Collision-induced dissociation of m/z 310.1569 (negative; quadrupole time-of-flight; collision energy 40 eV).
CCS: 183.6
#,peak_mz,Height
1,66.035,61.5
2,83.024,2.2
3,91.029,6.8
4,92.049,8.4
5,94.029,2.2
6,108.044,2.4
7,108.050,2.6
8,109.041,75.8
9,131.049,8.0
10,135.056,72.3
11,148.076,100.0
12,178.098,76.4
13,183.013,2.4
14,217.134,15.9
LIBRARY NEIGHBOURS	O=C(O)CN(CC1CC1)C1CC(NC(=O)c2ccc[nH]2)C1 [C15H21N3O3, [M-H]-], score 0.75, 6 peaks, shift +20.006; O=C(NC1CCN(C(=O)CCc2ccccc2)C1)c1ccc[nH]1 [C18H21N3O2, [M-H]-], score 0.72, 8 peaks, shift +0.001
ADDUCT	[M-H]-
CANDIDATE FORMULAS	C11H21N9S (+0.4 ppm), C18H21N3O2 (+2.6 ppm), C14H27ClFNO3 (-7.0 ppm); 25 CHNOPSFCl formulas within 10 ppm
FORMULA	C18H21N3O2
PRECURSOR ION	C18H20N3O2-
FRAGMENTS	217.134 C13H17N2O-, 178.098 C9H12N3O-, 148.076 C9H10NO-, 135.056 C7H7N2O-, 131.049 C9H7O-, 109.041 C5H5N2O-, 92.049 C6H6N-, 66.035 C4H4N-
GROUPS	amide; benzene ring; piperazine
SMILES	O=C(CCc1ccccc1)N1CCN(C(=O)c2ccc[nH]2)CC1
